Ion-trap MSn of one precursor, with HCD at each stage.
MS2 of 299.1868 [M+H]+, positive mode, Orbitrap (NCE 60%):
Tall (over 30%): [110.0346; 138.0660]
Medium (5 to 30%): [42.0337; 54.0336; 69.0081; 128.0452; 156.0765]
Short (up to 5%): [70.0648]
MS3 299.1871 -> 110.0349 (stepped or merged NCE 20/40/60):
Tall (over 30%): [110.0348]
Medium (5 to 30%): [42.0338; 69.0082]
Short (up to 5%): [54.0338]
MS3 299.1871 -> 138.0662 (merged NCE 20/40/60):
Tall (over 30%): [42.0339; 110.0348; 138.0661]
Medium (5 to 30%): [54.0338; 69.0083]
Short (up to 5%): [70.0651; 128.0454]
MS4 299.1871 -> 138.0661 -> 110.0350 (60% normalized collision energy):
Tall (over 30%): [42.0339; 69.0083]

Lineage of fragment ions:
C17H23N4O+ -(C13H19N)-> C4H4N3O+
C17H23N4O+ -(C11H15N)-> C6H8N3O+ -(C2H4)-> C4H4N3O+
Candidate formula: C17H22N4O. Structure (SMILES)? CCn1nc(C)c(C(=O)N2CCCCCc3ccccc32)n1. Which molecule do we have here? 1-(2-ethyl-5-methyl-2H-1,2,3-triazole-4-carbonyl)-1,2,3,4,5,6-hexahydro-1-benzazocine.
